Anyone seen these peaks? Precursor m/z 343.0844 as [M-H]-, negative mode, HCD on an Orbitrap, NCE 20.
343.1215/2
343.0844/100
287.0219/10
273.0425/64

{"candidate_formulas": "C9H21N4O6PS (-0.8 ppm), C12H17F4N2O3P (+1.1 ppm), C11H13F5N4O3 (+2.6 ppm), C18H17ClN2O3 (-3.2 ppm), C14H13ClN8O (+4.6 ppm); 46 CHNOPSFCl formulas within 5 ppm", "formula": "C18H17ClN2O3", "groups": "amide; lactam; benzene ring; aryl chloride", "smiles": "CC1(C)COc2cc(NC(=O)c3cccc(Cl)c3)ccc2NC1=O"}
